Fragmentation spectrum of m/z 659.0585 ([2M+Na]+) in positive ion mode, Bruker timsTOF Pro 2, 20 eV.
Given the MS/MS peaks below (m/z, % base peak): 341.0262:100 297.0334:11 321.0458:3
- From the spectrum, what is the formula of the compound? C11H14N2O5S2
